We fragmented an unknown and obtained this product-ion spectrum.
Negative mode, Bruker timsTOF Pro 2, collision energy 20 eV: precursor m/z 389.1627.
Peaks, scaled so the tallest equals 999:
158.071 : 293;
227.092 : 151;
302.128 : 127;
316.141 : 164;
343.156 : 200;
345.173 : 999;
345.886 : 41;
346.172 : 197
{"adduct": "[M-H]-", "neutral_mass": "390.1692", "precursor_ion": "C22H21N4O3-", "formula": "C22H22N4O3", "rdbe": "14", "groups": "carboxylic acid; amide; benzene ring; piperidine", "name": "1-[2-methyl-4-(1H-1,2,4-triazol-1-yl)benzoyl]-4-phenylpiperidine-4-carboxylic acid", "smiles": "Cc1cc(-n2cncn2)ccc1C(=O)N1CCC(C(=O)O)(c2ccccc2)CC1"}
